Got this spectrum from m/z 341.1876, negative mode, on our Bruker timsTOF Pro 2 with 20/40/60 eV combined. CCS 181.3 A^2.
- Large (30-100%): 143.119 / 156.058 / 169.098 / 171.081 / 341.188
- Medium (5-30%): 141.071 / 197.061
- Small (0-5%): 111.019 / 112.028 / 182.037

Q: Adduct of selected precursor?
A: [M-H]-
Q: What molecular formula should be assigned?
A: C20H26N2O3
Q: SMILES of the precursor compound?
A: COc1ccc2cccc(CC(=O)NC(C)(CC(C)C)C(N)=O)c2c1
